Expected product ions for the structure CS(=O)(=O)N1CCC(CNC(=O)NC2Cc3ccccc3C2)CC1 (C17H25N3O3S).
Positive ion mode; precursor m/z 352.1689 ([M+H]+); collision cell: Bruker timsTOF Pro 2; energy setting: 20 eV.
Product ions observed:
117.0706, 6; 134.0974, 30; 176.0749, 79; 178.0724, 5; 193.1015, 100; 195.0967, 6; 219.0803, 5; 352.1693, 22
Ion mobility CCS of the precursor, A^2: 181.8
